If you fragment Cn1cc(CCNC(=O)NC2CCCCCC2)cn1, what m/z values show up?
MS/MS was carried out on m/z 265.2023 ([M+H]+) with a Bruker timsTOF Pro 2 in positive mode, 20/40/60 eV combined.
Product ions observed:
# abundant
109.0768 [C6H9N2+]
# less abundant
126.1034 [C6H12N3+], 152.0827 [C7H10N3O+]
# low abundance
82.0659 [C5H8N+], 114.1283 [C7H16N+], 169.1089 [C7H13N4O+], 265.2031 [C14H25N4O+]
